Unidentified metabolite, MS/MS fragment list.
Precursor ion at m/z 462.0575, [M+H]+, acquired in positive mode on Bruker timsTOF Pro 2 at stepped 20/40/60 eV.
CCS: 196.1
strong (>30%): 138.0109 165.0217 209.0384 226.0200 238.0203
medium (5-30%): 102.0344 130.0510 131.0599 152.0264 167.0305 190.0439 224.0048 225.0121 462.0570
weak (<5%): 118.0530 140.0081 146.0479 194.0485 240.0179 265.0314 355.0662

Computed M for [M+H]+: 462.0575 - 1.0073 = 461.0502
formula_candidates=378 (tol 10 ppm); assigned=C18H16ClN7O2S2; error=+1.5 ppm; rdbe=14
Product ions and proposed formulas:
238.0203 C10H9ClN3S+, loss of C8H8N4O2S
226.0200 C9H9ClN3S+, loss of C9H8N4O2S
224.0048 C9H7ClN3S+, loss of C9H10N4O2S
190.0439 C9H8N3S+, loss of C9H9ClN4O2S
Compound: n1nnn(-c2ccc(S(C)(=O)=O)cc2)c1CSc1nnc(-c2ccccc2Cl)n1C; Formula: C18H16ClN7O2S2
